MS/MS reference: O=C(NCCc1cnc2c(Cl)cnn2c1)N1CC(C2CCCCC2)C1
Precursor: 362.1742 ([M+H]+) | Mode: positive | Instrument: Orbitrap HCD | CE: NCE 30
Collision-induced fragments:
58.0649	36	C3H8N+
67.0541	88	C5H7+
81.0697	293	C6H9+
83.0854	43	C6H11+
109.0646	99	C7H9O+
109.1010	41	C8H13+
123.1166	103	C9H15+
140.1432	999	C9H18N+
166.1227	48	C10H16NO+
197.0587	98	C8H10ClN4+
223.0381	500	C9H8ClN4O+
362.1739	106	C18H25ClN5O+
